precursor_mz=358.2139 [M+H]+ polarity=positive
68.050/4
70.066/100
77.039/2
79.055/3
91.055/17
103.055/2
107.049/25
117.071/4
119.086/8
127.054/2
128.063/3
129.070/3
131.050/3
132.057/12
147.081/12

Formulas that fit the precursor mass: C10H28FN9O2S (-1.3 ppm), C20H27N3O3 (+3.9 ppm), C12H26F3N7O2 (-9.5 ppm); 39 CHNOPSFCl formulas within 10 ppm. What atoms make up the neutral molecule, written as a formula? C20H27N3O3. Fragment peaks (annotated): 147.081 C10H11O+; 132.057 C7H6N3+; 119.086 C9H11+; 117.071 C9H9+; 107.049 C7H7O+; 91.055 C7H7+; 70.066 C4H8N+; 68.050 C4H6N+. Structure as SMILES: CCOc1ccc(C2CCCN2C(=O)NCc2cc(C(C)C)no2)cc1. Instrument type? Bruker timsTOF Pro 2. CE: 60 eV.
